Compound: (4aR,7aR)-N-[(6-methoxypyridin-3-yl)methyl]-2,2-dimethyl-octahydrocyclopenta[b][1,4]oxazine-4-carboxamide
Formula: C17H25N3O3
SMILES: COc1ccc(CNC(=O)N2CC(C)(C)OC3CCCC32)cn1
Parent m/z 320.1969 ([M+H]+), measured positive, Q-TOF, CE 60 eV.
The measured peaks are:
78.0347(13)(C5H4N+) 79.0187(3)(C5H3O+) 80.0502(4)(C5H6N+) 90.0343(5)(C6H4N+) 105.0453(24)(C6H5N2+) 106.0292(13)(C6H4NO+) 108.0449(66)(C6H6NO+) 122.0605(3)(C7H8NO+) 123.0684(17)(C7H9NO+) 133.0402(65)(C7H5N2O+) 150.0430(21)(C7H6N2O2+) 165.0666(100)(C8H9N2O2+)
